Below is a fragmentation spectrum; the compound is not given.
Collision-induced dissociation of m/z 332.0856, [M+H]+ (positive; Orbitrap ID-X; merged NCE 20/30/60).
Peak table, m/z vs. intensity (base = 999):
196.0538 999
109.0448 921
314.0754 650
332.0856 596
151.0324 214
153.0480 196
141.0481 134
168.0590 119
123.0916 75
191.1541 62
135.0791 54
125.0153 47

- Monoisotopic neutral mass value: 331.0791
- Formula, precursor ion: C16H15FN3O2S+
- Fragment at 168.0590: C7H10N3S+
- Are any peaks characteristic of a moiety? 109.0448 = fluorobenzyl
- what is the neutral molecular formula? C16H14FN3O2S
- Give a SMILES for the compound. C(C(=O)Nc1c(C)nc2scc(C)n2c1=O)c1ccc(F)cc1
